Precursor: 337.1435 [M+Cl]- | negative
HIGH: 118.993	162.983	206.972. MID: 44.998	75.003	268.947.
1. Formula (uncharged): C16H22N4O2
2. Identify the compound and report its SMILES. c1(C(=O)NC(C)c2ccc(OC(C)C)cc2)cnnn1CC
3. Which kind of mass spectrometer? Orbitrap ID-X, MSn scans merged into one pseudo-MS2
4. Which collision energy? merged NCE 15/20/40/60
